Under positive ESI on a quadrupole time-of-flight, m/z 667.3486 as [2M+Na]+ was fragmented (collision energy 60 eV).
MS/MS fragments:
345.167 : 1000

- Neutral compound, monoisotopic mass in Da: 322.1794
- Empirical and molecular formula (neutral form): C19H22N4O
- Structural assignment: CC(NC(=O)CNCCn1cccn1)c1cccc2ccccc12
